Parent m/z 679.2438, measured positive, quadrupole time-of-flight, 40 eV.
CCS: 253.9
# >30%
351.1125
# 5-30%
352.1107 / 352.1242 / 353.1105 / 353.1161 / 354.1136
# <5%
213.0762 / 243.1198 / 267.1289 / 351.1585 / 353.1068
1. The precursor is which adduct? [2M+Na]+
2. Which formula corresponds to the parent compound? C15H21FN2O3S
3. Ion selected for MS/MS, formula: C30H42F2N4NaO6S2+
